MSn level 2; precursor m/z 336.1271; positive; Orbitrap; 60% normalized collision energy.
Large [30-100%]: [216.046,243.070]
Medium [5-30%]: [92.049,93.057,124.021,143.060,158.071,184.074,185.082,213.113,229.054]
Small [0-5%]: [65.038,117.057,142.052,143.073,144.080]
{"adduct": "[M+H]+", "candidate_formulas": "C15H15F2N5O2 (+1.3 ppm), C18H17N5S (-1.9 ppm), C12H16F3N5O3 (-2.1 ppm); 25 CHNOPSFCl formulas within 5 ppm", "formula": "C18H17N5S", "smiles": "CCn1c(SCc2cccnc2)nnc1-c1c[nH]c2ccccc12"}
